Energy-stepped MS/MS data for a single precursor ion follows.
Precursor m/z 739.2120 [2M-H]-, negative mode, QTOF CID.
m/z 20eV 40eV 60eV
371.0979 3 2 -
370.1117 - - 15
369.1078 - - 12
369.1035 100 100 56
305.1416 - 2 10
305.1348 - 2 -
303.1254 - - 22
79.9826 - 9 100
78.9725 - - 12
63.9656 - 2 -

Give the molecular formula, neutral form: C18H18N4O3S
Proposed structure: NS(=O)(=O)Cc1ccc(NC(=O)c2cnn(Cc3ccccc3)c2)cc1
